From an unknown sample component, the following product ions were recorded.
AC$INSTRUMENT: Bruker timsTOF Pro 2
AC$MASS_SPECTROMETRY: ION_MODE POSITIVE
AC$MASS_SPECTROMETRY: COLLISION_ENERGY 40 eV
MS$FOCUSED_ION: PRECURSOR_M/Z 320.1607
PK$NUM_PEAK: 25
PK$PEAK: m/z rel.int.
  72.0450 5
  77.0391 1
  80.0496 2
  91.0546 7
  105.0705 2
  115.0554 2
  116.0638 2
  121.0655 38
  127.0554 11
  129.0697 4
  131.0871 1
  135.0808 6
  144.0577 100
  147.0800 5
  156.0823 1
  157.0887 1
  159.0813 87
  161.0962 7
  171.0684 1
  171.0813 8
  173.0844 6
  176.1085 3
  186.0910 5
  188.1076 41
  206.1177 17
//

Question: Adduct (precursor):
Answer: [M+H]+
Question: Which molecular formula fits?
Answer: C16H21N3O4
Question: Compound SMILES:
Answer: n1oc(CN2CC(O)CC2c2cccc(OC)c2)nc1COC
Question: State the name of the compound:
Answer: 1-{[3-(methoxymethyl)-1,2,4-oxadiazol-5-yl]methyl}-5-(3-methoxyphenyl)pyrrolidin-3-ol
